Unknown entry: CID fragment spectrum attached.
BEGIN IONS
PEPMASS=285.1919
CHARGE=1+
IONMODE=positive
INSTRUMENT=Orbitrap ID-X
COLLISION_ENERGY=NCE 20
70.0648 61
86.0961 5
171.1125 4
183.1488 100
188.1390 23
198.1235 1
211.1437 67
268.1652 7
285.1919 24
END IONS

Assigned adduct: [M+H]+. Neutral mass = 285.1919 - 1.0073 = 284.1846 Da.
Got 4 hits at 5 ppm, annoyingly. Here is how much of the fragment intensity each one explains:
C11H26F2N4S 0.0 ppm, 27%
C13H24N4O3 -0.8 ppm, 100%
C8H25ClN8O +2.2 ppm, 2%
With C13H24N4O3, the peak at m/z 183.1488 becomes C10H19N2O+; with C11H26F2N4S it stays unassigned.
The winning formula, C13H24N4O3, shows a -0.8 ppm deviation and RDBE 4.
Explaining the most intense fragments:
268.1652 C13H22N3O3+, loss of ammonia (H3N)
211.1437 C11H19N2O2+, loss of C2H6N2O
188.1390 C8H18N3O2+, loss of C5H7NO
183.1488 C10H19N2O+, loss of C3H6N2O2
171.1125 C8H15N2O2+, loss of C5H10N2O
86.0961 C5H12N+, loss of C8H13N3O3; leucine/isoleucine immonium
70.0648 C4H8N+, loss of C9H17N3O3; pyrrolinium (proline/pyrrolidine immonium)
Fragments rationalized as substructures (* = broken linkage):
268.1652 *C(=O)CNC(=O)C(CC(C)C)NC(=O)C1CCCN1
211.1437 *C(=O)C(CC(C)C)NC(=O)C1CCCN1
188.1390 *NC(CC(C)C)C(=O)NCC(N)=O
183.1488 *C(CC(C)C)NC(=O)C1CCCN1
Compound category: Amino acids, peptides, and analogues
In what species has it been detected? Streptomyces clavifer
Assigned: Melanostatin / C13H24N4O3 / CC(C)CC(NC(=O)C1CCCN1)C(=O)NCC(N)=O
